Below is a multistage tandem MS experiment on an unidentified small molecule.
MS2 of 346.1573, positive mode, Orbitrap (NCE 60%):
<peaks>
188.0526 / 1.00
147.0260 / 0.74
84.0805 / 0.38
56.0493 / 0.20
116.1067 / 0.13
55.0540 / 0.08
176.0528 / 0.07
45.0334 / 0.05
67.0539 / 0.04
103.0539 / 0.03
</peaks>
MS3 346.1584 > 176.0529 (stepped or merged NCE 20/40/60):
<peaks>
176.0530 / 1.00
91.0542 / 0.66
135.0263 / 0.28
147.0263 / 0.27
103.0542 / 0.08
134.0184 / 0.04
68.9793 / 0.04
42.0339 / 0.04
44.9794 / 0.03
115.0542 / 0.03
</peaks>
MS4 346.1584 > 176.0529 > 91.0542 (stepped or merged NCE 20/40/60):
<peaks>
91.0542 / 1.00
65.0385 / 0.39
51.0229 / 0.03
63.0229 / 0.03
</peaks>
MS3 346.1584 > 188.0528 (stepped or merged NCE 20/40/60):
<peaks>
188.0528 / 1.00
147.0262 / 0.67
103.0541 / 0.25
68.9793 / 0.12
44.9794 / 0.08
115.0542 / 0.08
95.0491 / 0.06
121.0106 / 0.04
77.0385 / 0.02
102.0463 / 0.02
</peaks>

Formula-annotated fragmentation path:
C18H24N3O2S+ -(C8H14N2O2)-> C10H10NS+ -(C3H3NS)-> C7H7+
C18H24N3O2S+ -(C7H14N2O2)-> C11H10NS+
In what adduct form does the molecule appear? [M+H]+
What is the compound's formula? C18H23N3O2S
Structural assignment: COCC1CCN(C(=O)NCc2ccc(-c3csc(C)n3)cc2)C1
